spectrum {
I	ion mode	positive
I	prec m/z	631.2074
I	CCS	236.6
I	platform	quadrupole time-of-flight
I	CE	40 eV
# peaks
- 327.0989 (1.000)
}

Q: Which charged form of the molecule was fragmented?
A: [2M+Na]+
Q: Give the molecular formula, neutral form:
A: C12H20N2O5S
Q: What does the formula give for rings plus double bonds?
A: 4
